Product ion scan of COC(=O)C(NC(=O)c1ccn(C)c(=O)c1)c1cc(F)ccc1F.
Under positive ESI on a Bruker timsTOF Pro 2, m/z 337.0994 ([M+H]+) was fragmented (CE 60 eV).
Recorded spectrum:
(78.0342,4) "C5H4N+", (80.0497,20) "C5H6N+", (108.0447,8) "C6H6NO+", (109.0526,100) "C6H7NO+", (135.0556,4) "C7H7N2O+", (138.0552,4) "C7H8NO2+", (163.0505,5) "C8H7N2O2+", (229.0778,3)
Ion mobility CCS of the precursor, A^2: 181.8
